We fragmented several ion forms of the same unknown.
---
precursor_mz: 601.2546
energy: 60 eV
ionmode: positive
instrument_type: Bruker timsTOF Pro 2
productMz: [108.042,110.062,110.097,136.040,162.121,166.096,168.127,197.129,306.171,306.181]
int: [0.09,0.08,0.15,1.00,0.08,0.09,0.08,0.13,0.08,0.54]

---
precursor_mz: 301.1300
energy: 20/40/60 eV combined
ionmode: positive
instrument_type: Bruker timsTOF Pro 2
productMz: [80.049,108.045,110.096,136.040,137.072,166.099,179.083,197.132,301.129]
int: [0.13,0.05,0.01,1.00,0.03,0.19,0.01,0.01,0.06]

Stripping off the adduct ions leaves 300.1237 from 601.2546 as [2M+H]+; 300.1227 from 301.1300 as [M+H]+.
Q: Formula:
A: C15H16N4O3
Q: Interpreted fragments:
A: from the [M+H]+ precursor, 166.099 C8H12N3O+; 137.072 C7H9N2O+; 136.040 C7H6NO2+; 108.045 C6H6NO+; 80.049 C5H6N+
Q: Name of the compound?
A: 7-(2-hydroxy-4-methylpyridine-3-carbonyl)-3-methyl-3H,4H,5H,6H,7H,8H-pyrido[3,4-d]pyrimidin-4-one
Q: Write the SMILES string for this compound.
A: Cc1ccnc(O)c1C(=O)N1CCc2c(ncn(C)c2=O)C1
